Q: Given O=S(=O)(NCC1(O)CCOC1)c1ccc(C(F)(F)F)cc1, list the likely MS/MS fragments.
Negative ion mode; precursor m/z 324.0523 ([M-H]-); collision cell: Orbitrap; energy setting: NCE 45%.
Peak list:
59.0132 3 [C2H3O2-]; 145.0262 8; 160.0370 31; 161.0210 18; 208.9879 13; 223.9988 100; 324.0509 9 [C12H13F3NO4S-]
